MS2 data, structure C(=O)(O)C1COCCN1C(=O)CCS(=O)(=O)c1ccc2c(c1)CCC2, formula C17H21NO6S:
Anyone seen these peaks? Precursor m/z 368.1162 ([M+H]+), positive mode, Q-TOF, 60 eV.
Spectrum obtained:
strong (>30%): 165.0371 [C9H9OS+] 116.0624 [C9H8+] 115.0546 [C9H7+]
medium (5-30%): 147.0265 [C9H7S+] 137.0423 [C8H9S+] 103.0546 [C8H7+] 97.0113 [C5H5S+] 93.0705 91.0549 [C7H7+] 86.0606 [C4H8NO+]
weak (<5%): 135.0270 [C8H7S+] 132.0583 121.0655 104.0622 [C8H8+] 79.0545 77.0391 [C6H5+]
